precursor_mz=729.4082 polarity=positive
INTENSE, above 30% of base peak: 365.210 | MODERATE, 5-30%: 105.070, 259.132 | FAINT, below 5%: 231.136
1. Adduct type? [2M+H]+
2. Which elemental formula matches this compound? C20H24N6O
3. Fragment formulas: 365.210 C20H25N6O+; 259.132 C12H15N6O+; 105.070 C8H9+
4. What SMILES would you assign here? Cc1cccc(CN2CCN(C(=O)c3nc4nc(C)cc(C)n4n3)CC2)c1
5. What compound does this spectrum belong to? 1-{5,7-dimethyl-[1,2,4]triazolo[1,5-a]pyrimidine-2-carbonyl}-4-[(3-methylphenyl)methyl]piperazine
6. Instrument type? Bruker timsTOF Pro 2
7. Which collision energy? stepped 20/40/60 eV
8. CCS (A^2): 277.0
